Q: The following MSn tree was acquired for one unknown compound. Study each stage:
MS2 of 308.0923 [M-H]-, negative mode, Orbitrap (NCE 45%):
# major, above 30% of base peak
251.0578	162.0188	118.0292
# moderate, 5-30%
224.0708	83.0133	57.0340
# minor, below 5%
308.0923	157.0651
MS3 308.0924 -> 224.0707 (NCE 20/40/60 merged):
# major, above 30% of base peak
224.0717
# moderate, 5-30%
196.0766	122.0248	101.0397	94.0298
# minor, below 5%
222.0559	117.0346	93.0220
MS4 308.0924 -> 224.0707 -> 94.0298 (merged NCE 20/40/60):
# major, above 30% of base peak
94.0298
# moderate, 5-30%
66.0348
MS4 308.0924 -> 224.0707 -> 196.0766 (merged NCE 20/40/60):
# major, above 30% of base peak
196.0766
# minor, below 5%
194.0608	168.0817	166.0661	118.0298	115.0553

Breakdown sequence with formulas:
C18H14NO4- -(C4H4O2)-> C14H10NO2- -(CO)-> C13H10NO-
- Top-ranked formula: C18H15NO4
- Structure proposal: CC(=O)CC(c1ccccc1)c1c(O)c2ncccc2oc1=O
